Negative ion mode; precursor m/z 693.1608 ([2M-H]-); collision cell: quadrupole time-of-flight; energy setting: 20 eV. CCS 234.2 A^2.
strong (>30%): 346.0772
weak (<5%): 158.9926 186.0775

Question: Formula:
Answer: C14H18FNO6S
Question: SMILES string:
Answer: CC(CC(=O)NCC(C)(O)C(=O)O)S(=O)(=O)c1ccc(F)cc1
